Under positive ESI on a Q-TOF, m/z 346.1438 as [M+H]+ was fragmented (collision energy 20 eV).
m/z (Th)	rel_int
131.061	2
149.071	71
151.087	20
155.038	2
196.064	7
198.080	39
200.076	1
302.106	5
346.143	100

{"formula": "C17H20ClN5O", "smiles": "CC(C)c1ncncc1C(=O)N1CCN(c2ccc(Cl)cn2)CC1"}
